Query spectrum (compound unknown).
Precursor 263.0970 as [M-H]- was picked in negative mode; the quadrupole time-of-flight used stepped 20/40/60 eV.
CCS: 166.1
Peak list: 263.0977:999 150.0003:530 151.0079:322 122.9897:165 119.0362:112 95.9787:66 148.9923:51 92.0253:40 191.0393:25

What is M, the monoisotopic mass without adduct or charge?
264.1045
Annotated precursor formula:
C12H15N4OS-
Product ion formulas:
151.0079 C5H3N4S-, 148.9923 C5HN4S-, 119.0362 C5H3N4-
Which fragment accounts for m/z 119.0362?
C5H3N4-
What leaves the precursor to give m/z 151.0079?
C7H12O
Based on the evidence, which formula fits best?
C12H16N4OS
Hydrogen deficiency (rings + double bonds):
7
Substructures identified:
thioether; imidazole; pyrimidine
Annotation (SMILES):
CCOC1CC(CSc2nc3ncncc3[nH]2)C1
Title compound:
8-{[(3-ethoxycyclobutyl)methyl]sulfanyl}-7H-purine
